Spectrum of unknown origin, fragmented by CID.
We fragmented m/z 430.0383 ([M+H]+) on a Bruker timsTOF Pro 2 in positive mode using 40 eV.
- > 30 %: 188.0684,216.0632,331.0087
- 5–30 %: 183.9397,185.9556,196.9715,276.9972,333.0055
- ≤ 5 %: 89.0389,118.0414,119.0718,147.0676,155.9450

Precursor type [M+H]+; M(neutral) = 430.0383 - 1.0073 = 429.0310 Da.
The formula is C17H15BrF3N3O2 (+2.4 ppm, RDBE 10).
Fragment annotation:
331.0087 C15H12BrN2O2+, loss of C2H4F3N
216.0632 C10H9F3NO+, loss of C7H7BrN2O
188.0684 C9H9F3N+, loss of C8H7BrN2O2
183.9397 C6H3BrNO+, loss of C11H13F3N2O
Substructure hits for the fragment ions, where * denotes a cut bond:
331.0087 *C(=O)c1ccc(CN(C)C(=O)c2cncc(Br)c2)cc1
216.0632 *Cc1ccc(C(=O)NCC(F)(F)F)cc1
183.9397 *C(=O)c1cncc(Br)c1
Annotated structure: 5-bromo-N-methyl-N-({4-[(2,2,2-trifluoroethyl)carbamoyl]phenyl}methyl)pyridine-3-carboxamide (C17H15BrF3N3O2), CN(Cc1ccc(C(=O)NCC(F)(F)F)cc1)C(=O)c1cncc(Br)c1
